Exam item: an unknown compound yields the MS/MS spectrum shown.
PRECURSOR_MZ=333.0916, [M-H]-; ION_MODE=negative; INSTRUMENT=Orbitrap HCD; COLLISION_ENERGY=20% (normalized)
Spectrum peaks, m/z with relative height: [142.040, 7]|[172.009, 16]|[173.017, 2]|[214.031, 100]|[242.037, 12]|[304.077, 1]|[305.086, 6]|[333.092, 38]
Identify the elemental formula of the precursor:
C17H13N6S-
Key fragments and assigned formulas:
242.037 C10H6N6S-; 172.009 C9H4N2S-
Suggest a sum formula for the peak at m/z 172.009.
C9H4N2S-
Which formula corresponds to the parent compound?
C17H14N6S
How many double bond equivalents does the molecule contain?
14
Can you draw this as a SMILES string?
c1ccc(CNc2nc(-c3cccc(-n4cnnn4)c3)cs2)cc1
